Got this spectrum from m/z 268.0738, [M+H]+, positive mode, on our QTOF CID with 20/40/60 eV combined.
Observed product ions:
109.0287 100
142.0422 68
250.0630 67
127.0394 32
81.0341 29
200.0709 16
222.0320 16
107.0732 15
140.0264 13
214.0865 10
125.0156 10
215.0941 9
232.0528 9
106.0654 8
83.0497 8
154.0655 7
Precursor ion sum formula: C13H15ClNO3+. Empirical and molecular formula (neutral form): C13H14ClNO3. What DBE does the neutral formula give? 7. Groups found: carboxylic acid, amide, benzene ring, aryl chloride. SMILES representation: C1(C)CC1(C(=O)O)C(=O)Nc1ccc(C)c(Cl)c1. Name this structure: rac-(1R,2S)-1-[(3-chloro-4-methylphenyl)carbamoyl]-2-methylcyclopropane-1-carboxylic acid.
